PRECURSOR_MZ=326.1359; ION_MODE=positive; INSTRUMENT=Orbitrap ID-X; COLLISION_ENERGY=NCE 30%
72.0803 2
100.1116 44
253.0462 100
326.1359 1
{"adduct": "[M+H]+", "formula": "C15H23N3OS2", "neutral_losses": "C4H11N (diethylamine) to 253.0462", "groups": "tertiary amine; thioether; thiophene; pyrimidine", "smiles": "CCN(CC)CCOc1nc(SC)nc2sc(C)c(C)c12"}
